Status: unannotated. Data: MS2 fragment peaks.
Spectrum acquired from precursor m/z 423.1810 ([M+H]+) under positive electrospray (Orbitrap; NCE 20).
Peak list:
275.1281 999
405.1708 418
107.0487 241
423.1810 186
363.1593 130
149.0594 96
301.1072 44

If [M+H]+ is correct, the neutral compound is 423.1810 - 1.0073 = 422.1737 Da.
The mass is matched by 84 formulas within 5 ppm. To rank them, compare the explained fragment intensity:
C18H26N6O4S +0.2 ppm, 100%
C16H20F2N10O2 -0.4 ppm, 100%
C22H27FO7 -0.8 ppm, 100%
C26H22N4O2 -1.3 ppm, 100%
C25H26O6 +1.9 ppm, 100%
Candidate C25H26O6 preferred (+1.9 ppm, RDBE 13); candidates such as C22H27FO7 achieve the same coverage only with more heteroatom kinds.
Main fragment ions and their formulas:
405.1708 C25H25O5+, loss of water (H2O)
363.1593 C23H23O4+, loss of acetic acid (C2H4O2)
301.1072 C17H17O5+, loss of C8H10O
275.1281 C16H19O4+, loss of C9H8O2
149.0594 C9H9O2+, loss of C16H18O4
Substructure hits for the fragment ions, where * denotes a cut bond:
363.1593 *C(c1ccccc1)c1c2c(c(O)c3c1OC(C)C(C)C3=O)C=CC(C)(C)O2
275.1281 *c1c2c(c(O)c3c1OC(C)C(C)C3=O)C=CC(C)(C)O2
149.0594 *C(CC(=O)O)c1ccccc1
Final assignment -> 3-[(7S,8S)-5-hydroxy-2,2,7,8-tetramethyl-6-oxo-7,8-dihydropyrano[3,2-g]chromen-10-yl]-3-phenylpropanoic acid, C25H26O6, CC1Oc2c(c(O)c3c(c2C(CC(=O)O)c2ccccc2)OC(C)(C)C=C3)C(=O)C1C
To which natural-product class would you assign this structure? Shikimates and Phenylpropanoids > Coumarins > Pyranocoumarins
Organism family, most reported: Calophyllaceae
